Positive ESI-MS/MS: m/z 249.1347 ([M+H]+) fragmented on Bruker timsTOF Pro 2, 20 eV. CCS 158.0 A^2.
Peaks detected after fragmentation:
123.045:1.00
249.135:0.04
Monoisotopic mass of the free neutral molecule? 248.1273. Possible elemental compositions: C12H16N4O2 (+0.4 ppm), C7H17ClN8 (+3.8 ppm), C11H21ClN2O2 (-7.0 ppm); 8 CHNOPSFCl formulas within 10 ppm. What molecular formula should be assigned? C12H16N4O2. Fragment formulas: 123.045 C7H7O2+. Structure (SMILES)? CCn1ncnc1CNC(=O)c1c(C)coc1C. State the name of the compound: N-[(1-ethyl-1H-1,2,4-triazol-5-yl)methyl]-2,4-dimethylfuran-3-carboxamide.
